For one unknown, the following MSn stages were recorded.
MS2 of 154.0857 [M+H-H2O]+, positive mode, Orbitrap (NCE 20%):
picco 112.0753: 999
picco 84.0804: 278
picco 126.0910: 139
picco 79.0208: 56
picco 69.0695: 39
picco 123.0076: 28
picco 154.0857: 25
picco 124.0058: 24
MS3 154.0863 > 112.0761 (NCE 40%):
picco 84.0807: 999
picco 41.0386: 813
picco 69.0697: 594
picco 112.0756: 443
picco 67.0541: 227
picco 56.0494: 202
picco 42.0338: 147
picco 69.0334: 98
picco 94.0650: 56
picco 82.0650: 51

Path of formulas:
C8H12NO2+ -(C2H2O)-> C6H10NO+
Q: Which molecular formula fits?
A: C8H13NO3
Q: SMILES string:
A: CC(=O)N1CCCC(C(=O)O)C1
